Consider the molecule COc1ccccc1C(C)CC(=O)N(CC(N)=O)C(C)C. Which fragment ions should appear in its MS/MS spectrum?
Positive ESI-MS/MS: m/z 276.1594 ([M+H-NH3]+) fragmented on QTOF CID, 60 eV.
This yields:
135.081 26
120.058 12
119.050 4
105.070 100
103.055 76
91.055 16
79.055 56
77.039 82
